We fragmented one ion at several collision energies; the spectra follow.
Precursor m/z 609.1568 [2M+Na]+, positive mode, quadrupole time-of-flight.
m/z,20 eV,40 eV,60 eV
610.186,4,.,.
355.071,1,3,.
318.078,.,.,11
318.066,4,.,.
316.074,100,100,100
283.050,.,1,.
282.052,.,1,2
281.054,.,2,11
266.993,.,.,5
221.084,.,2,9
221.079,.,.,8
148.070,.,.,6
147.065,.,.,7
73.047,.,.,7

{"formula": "C13H15N3O3S", "smiles": "CN(C)C(=O)c1cnn(-c2ccccc2S(C)(=O)=O)c1"}
